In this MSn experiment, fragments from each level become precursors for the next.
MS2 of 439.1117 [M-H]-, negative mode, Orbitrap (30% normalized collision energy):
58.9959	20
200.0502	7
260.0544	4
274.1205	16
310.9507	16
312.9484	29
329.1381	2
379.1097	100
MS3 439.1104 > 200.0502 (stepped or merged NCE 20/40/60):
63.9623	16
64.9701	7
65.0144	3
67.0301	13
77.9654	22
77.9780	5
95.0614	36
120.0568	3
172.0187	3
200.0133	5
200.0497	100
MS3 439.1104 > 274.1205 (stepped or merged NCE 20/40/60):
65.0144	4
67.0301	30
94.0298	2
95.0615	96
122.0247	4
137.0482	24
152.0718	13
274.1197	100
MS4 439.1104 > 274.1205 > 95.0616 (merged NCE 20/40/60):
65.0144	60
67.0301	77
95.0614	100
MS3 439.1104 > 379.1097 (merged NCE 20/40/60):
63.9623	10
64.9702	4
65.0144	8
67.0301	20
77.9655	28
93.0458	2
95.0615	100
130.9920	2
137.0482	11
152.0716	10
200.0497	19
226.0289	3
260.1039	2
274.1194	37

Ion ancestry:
C18H23N4O5S2- -(C11H13NO3S)-> C7H10N3O2S-
C18H23N4O5S2- -(C4H7NO2S2)-> C14H16N3O3- -(C9H9NO3)-> C5H7N2-
C18H23N4O5S2- -(C2H4S)-> C16H19N4O5S-
FORMULA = C18H24N4O5S2
NAME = N-(3,5-DIMETHOXYPHENYL)-1-ETHYL-3-(THIOMORPHOLINE-4-SULFONYL)-1H-PYRAZOLE-4-CARBOXAMIDE
SMILES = CCn1cc(C(=O)Nc2cc(OC)cc(OC)c2)c(S(=O)(=O)N2CCSCC2)n1
